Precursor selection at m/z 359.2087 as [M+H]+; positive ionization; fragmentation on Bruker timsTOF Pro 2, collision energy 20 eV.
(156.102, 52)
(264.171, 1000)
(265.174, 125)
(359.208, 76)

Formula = C19H26N4O3
Smiles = COC1CC(COc2cccnc2)N(C(=O)CCc2c(C)n[nH]c2C)C1
